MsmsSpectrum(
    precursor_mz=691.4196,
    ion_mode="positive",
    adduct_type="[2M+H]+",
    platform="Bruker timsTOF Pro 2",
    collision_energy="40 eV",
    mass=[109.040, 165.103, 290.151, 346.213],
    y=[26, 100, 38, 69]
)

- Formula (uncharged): C19H27N3O3
- Which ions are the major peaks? 346.213 C19H28N3O3+, 290.151 C15H20N3O3+, 165.103 C9H13N2O+, 109.040 C5H5N2O+
- Compound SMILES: C(=O)(Nc1cc(OCC)ccc1OCC)c1cnn(C(C)(C)C)c1C
